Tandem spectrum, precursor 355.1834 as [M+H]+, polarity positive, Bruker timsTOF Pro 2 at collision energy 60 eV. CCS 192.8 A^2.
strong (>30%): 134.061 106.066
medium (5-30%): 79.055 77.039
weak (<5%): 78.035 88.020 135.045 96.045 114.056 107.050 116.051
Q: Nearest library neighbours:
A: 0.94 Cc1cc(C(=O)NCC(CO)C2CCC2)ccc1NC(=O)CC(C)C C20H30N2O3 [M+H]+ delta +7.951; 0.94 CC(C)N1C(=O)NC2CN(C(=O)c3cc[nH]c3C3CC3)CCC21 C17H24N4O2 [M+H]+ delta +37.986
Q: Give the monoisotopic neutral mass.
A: 354.1755
Q: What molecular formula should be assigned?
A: C18H24F2N2O3
Q: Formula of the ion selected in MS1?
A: C18H25F2N2O3+
Q: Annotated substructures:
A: amide, benzene ring, pyrrolidine
Q: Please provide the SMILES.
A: Cc1cc(C(=O)N2CCC(OC(F)F)C2)ccc1NC(=O)CC(C)C
